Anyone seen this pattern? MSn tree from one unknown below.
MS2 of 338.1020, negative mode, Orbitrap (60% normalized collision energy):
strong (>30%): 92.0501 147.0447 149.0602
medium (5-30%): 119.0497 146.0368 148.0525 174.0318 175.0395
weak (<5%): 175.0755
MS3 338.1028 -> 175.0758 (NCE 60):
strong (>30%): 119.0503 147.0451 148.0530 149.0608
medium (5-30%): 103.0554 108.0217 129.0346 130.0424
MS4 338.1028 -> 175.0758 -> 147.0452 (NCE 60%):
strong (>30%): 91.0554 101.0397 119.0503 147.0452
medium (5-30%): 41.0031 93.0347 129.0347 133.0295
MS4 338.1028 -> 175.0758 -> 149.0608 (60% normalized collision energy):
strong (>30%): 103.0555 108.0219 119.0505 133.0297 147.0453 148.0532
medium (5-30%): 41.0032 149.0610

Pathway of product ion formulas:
C19H16NO5- -(C8H5NO3)-> C11H11O2- -(C2H4)-> C9H7O2-
C19H16NO5- -(C8H5NO3)-> C11H11O2- -(C2H2)-> C9H9O2-
adduct	[M-H]-
formula	C19H17NO5
smiles	O=C(O)c1ccc(NC(=O)C2CC2c2ccc3c(c2)OCCO3)cc1
